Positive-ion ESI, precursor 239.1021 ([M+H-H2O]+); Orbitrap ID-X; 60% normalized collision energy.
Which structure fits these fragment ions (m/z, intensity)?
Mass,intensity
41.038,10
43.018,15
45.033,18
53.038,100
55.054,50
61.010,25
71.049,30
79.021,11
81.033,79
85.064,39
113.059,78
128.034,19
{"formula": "C11H16N2O5", "smiles": "COCC(C)(CC(=O)O)NC(=O)c1cc(C)on1"}
